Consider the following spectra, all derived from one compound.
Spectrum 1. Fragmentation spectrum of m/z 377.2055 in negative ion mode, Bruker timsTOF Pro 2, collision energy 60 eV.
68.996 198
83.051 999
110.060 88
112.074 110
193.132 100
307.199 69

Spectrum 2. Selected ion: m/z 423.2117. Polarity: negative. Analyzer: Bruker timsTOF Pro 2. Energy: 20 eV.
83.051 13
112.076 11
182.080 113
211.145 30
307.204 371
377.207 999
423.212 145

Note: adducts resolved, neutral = 378.2128 from 377.2055 as [M-H]-, 378.2135 from 423.2117 as [M+HCOO]-.
Formula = C18H29F3N2O3
Fragments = from the [M+HCOO]- precursor, 377.207 C18H28F3N2O3-; 182.080 C7H11F3NO-
Smiles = O=C(NC1CCOC2(CCCCC2)C1)N1CCCC(C(O)C(F)(F)F)C1
